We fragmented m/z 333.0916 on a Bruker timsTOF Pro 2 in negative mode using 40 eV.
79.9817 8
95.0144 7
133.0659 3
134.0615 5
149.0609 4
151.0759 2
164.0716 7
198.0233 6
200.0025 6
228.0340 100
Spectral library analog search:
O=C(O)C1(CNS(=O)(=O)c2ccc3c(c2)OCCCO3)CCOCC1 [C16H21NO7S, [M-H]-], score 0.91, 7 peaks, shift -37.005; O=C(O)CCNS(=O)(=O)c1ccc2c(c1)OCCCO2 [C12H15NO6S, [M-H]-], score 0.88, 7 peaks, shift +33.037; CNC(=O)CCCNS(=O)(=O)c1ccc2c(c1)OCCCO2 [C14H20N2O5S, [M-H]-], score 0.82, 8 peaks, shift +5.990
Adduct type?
[M-H]-
What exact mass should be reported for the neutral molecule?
334.0987
Neutral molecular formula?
C16H18N2O4S
Major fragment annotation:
228.0340 C9H10NO4S-, 200.0025 C7H6NO4S-, 198.0233 C8H8NO3S-, 149.0609 C9H9O2-, 79.9817 H2NO2S-
What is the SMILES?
Cc1cnccc1CNS(=O)(=O)c1ccc2c(c1)OCCCO2
